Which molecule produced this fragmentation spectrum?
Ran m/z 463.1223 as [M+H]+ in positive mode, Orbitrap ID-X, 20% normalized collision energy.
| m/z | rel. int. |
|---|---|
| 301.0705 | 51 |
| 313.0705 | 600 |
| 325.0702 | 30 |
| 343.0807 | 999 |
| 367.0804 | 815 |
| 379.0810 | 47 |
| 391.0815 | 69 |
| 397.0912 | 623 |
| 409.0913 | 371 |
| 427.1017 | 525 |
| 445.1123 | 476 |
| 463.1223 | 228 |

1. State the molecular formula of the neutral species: C22H22O11
2. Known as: Isoscoparin
3. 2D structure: c12c(O)c(C3OC(CO)C(O)C(O)C3O)c(O)cc1oc(-c1ccc(O)c(OC)c1)cc2=O
